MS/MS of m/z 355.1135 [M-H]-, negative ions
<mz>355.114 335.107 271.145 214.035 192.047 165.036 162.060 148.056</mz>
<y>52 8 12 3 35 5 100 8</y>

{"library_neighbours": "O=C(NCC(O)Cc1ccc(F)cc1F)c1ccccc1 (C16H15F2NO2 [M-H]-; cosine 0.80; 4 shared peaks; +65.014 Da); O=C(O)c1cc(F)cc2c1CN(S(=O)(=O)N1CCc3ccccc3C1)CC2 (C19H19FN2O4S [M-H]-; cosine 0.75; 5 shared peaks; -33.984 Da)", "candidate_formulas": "C16H21FN2O4S (+0.5 ppm), C13H22F2N2O5S (-2.7 ppm), C19H20N2O3S (+3.7 ppm), C24H20OS (-7.6 ppm), C10H19F2N6O4P (+9.6 ppm); 97 CHNOPSFCl formulas within 10 ppm", "formula": "C16H21FN2O4S", "rdbe": "7", "smiles": "CC1CCCN(S(=O)(=O)N2CCc3c(F)ccc(C(=O)O)c3C2)C1", "instrument": "Bruker timsTOF Pro 2", "collision_energy": "20 eV", "ccs": "188.6"}
